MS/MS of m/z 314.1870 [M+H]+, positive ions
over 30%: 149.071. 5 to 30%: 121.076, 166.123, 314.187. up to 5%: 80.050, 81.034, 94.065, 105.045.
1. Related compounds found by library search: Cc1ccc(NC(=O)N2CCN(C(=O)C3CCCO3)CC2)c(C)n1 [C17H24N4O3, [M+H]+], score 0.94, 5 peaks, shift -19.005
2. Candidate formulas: C15H24FN3O3 (-1.4 ppm), C18H23N3O2 (+2.2 ppm), C12H25F2N3O4 (-5.1 ppm), C12H28ClN3O4 (+9.2 ppm); 25 CHNOPSFCl formulas within 10 ppm
3. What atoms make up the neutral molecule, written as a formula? C18H23N3O2
4. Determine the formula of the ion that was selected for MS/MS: C18H24N3O2+
5. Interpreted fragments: 166.123 C10H16NO+; 149.071 C8H9N2O+; 121.076 C7H9N2+
6. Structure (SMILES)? Cc1ccc(NC(=O)N2CCCCCC2c2ccco2)c(C)n1
7. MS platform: Bruker timsTOF Pro 2
8. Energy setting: stepped 20/40/60 eV
9. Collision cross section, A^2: 177.2
